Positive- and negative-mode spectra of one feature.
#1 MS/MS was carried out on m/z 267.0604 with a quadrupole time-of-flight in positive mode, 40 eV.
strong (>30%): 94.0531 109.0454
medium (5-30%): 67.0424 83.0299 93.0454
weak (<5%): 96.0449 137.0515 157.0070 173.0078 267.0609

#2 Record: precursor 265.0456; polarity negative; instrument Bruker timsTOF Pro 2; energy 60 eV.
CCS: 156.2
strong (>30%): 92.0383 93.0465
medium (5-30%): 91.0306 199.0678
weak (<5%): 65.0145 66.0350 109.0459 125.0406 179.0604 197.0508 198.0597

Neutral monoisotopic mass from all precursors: 266.0531 from 267.0604 as [M+H]+; 266.0529 from 265.0456 as [M-H]-.
Question: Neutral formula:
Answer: C12H11FN2O2S
Question: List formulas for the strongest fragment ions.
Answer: from the [M-H]- precursor, 92.0383 C5H4N2-, 91.0306 C5H3N2-
Question: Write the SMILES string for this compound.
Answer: Cc1cc(S(=O)(=O)Nc2ccncc2)ccc1F
Question: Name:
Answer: 4-fluoro-3-methyl-N-(pyridin-4-yl)benzene-1-sulfonamide
